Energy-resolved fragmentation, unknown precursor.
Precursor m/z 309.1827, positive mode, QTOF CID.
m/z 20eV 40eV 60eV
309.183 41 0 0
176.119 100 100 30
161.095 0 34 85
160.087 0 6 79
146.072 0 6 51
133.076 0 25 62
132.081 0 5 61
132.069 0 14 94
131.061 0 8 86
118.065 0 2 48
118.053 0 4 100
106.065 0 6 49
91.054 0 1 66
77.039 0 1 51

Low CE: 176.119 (C10H14N3+) most intense. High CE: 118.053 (C7H6N2+) most intense.
Adduct: [M+H]+. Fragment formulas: 176.119 C10H14N3+, 161.095 C9H11N3+, 160.087 C9H10N3+, 146.072 C8H8N3+, 133.076 C8H9N2+, 132.081 C9H10N+, 132.069 C8H8N2+, 131.061 C8H7N2+. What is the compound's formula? C17H20N6. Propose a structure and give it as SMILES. Cc1ccnc(N2CCCC2c2ccc(N(C)C)nn2)c1C#N.
